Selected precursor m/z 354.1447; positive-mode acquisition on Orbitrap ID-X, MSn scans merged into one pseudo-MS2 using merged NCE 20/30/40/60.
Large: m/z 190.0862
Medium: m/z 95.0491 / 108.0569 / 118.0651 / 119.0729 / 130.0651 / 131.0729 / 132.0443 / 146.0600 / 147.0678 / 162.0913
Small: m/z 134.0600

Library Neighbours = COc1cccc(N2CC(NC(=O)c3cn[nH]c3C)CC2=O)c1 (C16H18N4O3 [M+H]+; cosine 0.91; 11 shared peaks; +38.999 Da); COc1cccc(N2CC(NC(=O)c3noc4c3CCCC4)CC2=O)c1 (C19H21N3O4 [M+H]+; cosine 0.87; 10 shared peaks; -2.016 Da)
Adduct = [M+H]+
Formula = C19H19N3O4
Fragments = 190.0862 C11H12NO2+, 162.0913 C10H12NO+, 147.0678 C9H9NO+, 146.0600 C9H8NO+, 118.0651 C8H8N+
Smiles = N(C(=O)c1cccc(C(N)=O)c1)C1CC(=O)N(c2cccc(OC)c2)C1
